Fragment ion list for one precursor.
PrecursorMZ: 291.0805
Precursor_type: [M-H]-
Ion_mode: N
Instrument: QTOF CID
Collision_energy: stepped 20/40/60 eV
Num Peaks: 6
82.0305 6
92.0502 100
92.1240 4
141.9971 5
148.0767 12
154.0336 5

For [M-H]- the neutral molecule weighs 291.0805 + 1.0073 = 292.0878.
Mass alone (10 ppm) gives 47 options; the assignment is C14H16N2O3S, error -1.3 ppm, RDBE 8.
What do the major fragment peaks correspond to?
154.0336 C7H8NOS-, loss of C7H7NO2
148.0767 C9H10NO-, loss of C5H5NO2S
141.9971 C5H4NO2S-, loss of C9H11NO
92.0502 C6H6N-, loss of C8H9NO3S
82.0305 C4H4NO-, loss of C10H11NO2S
Structural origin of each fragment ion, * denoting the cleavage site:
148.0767 *C(C)C(=O)Nc1ccccc1
141.9971 *S(=O)Cc1cc(C)on1
92.0502 *Nc1ccccc1
82.0305 *c1cc(C)on1
The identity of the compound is Cc1cc(CS(=O)C(C)C(=O)Nc2ccccc2)no1, formula C14H16N2O3S.
